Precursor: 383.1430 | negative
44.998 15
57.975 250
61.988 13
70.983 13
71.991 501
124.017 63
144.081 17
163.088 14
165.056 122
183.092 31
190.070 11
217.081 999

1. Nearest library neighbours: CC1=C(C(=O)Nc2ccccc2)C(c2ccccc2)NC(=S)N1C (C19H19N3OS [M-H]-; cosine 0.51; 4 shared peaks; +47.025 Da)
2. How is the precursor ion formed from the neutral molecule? [M-H]-
3. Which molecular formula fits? C21H24N2O3S
4. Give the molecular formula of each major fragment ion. 217.081 C12H13N2S-; 165.056 C9H9O3-
5. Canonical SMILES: CC(C)c1ccc(-c2csc(NC(=O)C3C4CCC(C4)C3C(=O)O)n2)cc1
6. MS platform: Orbitrap ID-X
7. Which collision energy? NCE 60%
